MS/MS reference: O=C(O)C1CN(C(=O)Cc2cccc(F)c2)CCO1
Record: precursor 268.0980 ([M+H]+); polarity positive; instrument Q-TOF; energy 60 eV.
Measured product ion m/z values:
83.0291 33
86.0600 10 C4H8NO+
89.0382 4 C7H5+
109.0450 100 C7H6F+
